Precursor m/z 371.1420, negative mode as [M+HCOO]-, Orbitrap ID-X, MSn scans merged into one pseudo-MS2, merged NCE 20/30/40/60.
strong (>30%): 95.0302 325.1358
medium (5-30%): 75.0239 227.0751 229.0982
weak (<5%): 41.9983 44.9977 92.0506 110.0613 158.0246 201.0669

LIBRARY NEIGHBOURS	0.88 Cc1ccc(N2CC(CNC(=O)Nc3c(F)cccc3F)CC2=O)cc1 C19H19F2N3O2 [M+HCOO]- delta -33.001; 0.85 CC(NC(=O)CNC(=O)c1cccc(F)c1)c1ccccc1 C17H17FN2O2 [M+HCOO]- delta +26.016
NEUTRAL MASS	326.1431
CANDIDATE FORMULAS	C13H25Cl2FN4 (-0.7 ppm), C13H27ClN2O3S (+2.2 ppm), C19H19FN2O2 (+2.3 ppm); 24 CHNOPSFCl formulas within 5 ppm
FORMULA	C19H19FN2O2
FRAGMENTS	325.1358 C19H18FN2O2-; 229.0982 C13H13N2O2-; 227.0751 C14H10FNO-; 201.0669 C11H9N2O2-; 158.0246 C9H4NO2-; 95.0302 C6H4F-; 75.0239 C6H3-; 41.9983 CNO-
SMILES	O=C(Nc1ccc(CC(=O)N2CCCC2)cc1)c1cccc(F)c1
